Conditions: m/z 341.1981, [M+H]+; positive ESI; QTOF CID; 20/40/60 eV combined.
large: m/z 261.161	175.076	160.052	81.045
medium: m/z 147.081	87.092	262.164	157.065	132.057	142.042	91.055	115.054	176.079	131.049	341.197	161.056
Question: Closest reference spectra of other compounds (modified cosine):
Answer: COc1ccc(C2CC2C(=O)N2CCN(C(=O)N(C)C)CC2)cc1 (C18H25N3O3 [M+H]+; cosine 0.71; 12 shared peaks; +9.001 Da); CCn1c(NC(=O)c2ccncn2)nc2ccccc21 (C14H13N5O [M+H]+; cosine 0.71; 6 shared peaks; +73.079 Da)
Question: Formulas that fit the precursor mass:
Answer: C19H24N4O2 (+2.6 ppm), C18H29ClN2O2 (-2.7 ppm), C11H28N6O4S (+4.6 ppm); 37 CHNOPSFCl formulas within 10 ppm
Question: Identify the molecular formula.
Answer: C19H24N4O2
Question: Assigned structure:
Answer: COc1ccc(C2CC2C(=O)N2CCN(Cc3cn[nH]c3)CC2)cc1
Question: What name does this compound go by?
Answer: rac-1-[(1R,2R)-2-(4-methoxyphenyl)cyclopropanecarbonyl]-4-[(1H-pyrazol-4-yl)methyl]piperazine
